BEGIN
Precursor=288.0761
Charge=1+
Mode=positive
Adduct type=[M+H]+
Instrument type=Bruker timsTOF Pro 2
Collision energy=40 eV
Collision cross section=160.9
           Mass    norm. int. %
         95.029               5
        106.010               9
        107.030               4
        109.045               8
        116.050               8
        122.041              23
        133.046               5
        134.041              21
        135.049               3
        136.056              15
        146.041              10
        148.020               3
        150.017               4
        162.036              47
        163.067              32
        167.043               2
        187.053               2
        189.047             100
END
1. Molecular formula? C12H9F4N3O
2. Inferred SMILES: O=C(NCC(F)(F)F)c1c[nH]nc1-c1ccc(F)cc1
